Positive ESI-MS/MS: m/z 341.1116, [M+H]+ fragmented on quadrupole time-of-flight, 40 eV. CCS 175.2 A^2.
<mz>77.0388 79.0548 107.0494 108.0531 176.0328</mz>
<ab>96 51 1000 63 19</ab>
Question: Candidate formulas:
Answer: C16H15F3N2O3 (+2.5 ppm), C10H20N4O7S (-2.8 ppm), C15H17FN2O6 (-8.1 ppm), C16H21ClN2O2S (+9.1 ppm), C11H14ClFN10 (-9.5 ppm); 88 CHNOPSFCl formulas within 10 ppm
Question: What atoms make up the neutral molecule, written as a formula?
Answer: C16H15F3N2O3
Question: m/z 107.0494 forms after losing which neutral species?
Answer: C9H9F3N2O2
Question: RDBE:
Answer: 9
Question: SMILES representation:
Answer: CN(Cc1cccc(O)c1)C(=O)c1cccc(OCC(F)(F)F)n1
